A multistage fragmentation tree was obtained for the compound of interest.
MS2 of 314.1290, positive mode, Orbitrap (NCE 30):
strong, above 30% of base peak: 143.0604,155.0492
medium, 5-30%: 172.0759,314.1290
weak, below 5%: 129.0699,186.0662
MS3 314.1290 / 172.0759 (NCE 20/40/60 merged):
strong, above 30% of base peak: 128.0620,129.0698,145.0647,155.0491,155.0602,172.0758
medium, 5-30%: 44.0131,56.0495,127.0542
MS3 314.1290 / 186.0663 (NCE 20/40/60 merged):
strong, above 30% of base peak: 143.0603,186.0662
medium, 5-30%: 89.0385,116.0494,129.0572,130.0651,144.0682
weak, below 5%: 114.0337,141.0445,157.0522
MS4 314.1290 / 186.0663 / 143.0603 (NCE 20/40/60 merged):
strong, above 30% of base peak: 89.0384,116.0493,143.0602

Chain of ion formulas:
C20H16N3O+, minus C9H6N2 gives C11H10NO+
C20H16N3O+, minus C10H8 gives C10H8N3O+, minus CHNO gives C9H7N2+
Adduct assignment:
[M+H]+
Which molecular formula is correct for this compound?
C20H15N3O
What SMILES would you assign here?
c1ccc2[nH]cc(C=NNC(=O)c3cccc4ccccc34)c2c1
